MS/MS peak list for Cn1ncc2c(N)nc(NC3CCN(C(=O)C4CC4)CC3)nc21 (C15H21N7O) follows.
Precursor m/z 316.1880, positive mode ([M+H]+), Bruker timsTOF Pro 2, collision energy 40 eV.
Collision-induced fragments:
strong (>30%): 165.089 [C6H9N6+] 84.081 [C5H10N+]
medium (5-30%): 177.089 [C7H9N6+] 152.108 [C9H14NO+] 148.063 [C6H6N5+] 110.061 [C6H8NO+]
weak (<5%): 248.162 [C11H18N7+] 123.067 98.061 [C5H8NO+] 69.034 [C4H5O+]
